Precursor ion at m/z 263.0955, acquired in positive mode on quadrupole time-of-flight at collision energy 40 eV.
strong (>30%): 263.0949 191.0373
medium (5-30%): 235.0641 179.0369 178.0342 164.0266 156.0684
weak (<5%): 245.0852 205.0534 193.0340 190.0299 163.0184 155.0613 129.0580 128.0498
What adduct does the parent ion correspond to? [M+H]+
Which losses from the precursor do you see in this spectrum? C2H4 (ethylene) to 235.0641
Suggest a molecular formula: C14H15ClN2O
Annotated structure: OC1CCN(c2ccnc3cc(Cl)ccc23)CC1
Assigned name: 1-(7-chloroquinolin-4-yl)piperidin-4-ol
